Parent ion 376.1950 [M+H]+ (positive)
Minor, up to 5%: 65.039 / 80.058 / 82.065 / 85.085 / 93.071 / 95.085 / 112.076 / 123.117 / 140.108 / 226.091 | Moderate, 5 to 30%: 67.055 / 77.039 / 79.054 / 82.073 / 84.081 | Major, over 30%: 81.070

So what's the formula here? C21H29NO3S. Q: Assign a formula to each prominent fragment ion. 123.117 C9H15+; 95.085 C7H11+; 84.081 C5H10N+; 81.070 C6H9+; 79.054 C6H7+; 77.039 C6H5+; 67.055 C5H7+; 65.039 C5H5+. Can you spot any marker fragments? 84.081 = tetrahydropyridinium (piperidine type); 77.039 = phenyl. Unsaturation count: 8. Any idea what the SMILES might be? O=S(=O)(c1ccccc1)C1CCN(C(=O)C2CCC3(CCC3)CC2)CC1. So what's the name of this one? 4-(benzenesulfonyl)-1-{spiro[3.5]nonane-7-carbonyl}piperidine. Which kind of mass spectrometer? Bruker timsTOF Pro 2. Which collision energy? 60 eV. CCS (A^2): 193.1.
